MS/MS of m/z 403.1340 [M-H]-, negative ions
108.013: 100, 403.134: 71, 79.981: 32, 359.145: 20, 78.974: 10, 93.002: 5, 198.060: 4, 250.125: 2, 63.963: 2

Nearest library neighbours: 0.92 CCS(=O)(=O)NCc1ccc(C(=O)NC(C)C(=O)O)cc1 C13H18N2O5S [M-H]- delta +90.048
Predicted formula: C20H24N2O5S
Main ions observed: 359.145 C19H23N2O3S-, 198.060 C9H12NO2S-, 108.013 C2H6NO2S-, 93.002 C2H5O2S-, 79.981 H2NO2S-, 78.974 HNO2S-
Mass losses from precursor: CO2 (carbon dioxide) to 359.145
Enter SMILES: C(C)S(=O)(=O)NCc1ccc(C(=O)N(CC(=O)O)Cc2ccc(C)cc2)cc1
Instrument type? Bruker timsTOF Pro 2
Energy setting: stepped 20/40/60 eV
Collision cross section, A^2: 199.8
